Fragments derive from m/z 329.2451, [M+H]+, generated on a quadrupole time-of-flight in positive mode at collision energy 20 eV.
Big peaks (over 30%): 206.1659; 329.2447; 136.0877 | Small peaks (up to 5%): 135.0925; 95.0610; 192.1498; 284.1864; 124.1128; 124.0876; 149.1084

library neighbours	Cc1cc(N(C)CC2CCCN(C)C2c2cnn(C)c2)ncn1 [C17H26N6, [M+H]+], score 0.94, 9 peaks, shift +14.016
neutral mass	328.2375
candidate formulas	C20H31F3 (+0.1 ppm), C18H28N6 (+0.8 ppm), C17H32N2O4 (+4.9 ppm), C12H30F2N6O2 (-6.1 ppm), C10H29FN8O3 (+9.6 ppm); 11 CHNOPSFCl formulas within 10 ppm
formula	C18H28N6
fragments	206.1659 C12H20N3+; 136.0877 C7H10N3+; 135.0925 C8H11N2+; 95.0610 C5H7N2+
smiles	CCN1CCCC(CN(C)c2cc(C)ncn2)C1c1cnn(C)c1
